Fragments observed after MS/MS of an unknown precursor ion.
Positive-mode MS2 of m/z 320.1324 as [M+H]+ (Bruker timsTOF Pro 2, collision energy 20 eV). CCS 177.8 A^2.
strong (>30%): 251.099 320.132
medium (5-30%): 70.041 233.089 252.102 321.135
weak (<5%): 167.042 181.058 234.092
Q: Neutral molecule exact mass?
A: 319.1245
Q: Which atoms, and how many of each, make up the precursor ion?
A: C15H16F2N5O+
Q: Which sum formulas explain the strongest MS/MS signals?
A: 251.099 C13H13F2N2O+; 233.089 C13H11F2N2+; 167.042 C8H5F2N2+; 70.041 C2H4N3+
Q: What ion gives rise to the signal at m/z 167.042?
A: C8H5F2N2+
Q: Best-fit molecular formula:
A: C15H15F2N5O
Q: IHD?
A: 10
Q: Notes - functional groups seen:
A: alcohol, aniline nitrogen, nitrile, benzene ring, piperidine, aryl fluoride
Q: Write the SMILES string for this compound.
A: N#Cc1cc(F)c(N2CCCC(O)(Cn3ccnn3)C2)c(F)c1
